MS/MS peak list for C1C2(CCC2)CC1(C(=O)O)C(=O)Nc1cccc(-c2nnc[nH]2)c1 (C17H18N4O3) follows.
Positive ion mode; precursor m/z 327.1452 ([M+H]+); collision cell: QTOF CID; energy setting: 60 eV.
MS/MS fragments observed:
(161.083, 100)
(77.040, 61)
(91.056, 55)
(134.072, 55)
(144.057, 54)
(119.061, 42)
(187.062, 37)
(117.047, 36)
(93.071, 25)
(92.051, 24)
(90.035, 23)
(159.068, 22)
(145.041, 17)
(132.057, 15)
(197.083, 13)
CCS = 187.0
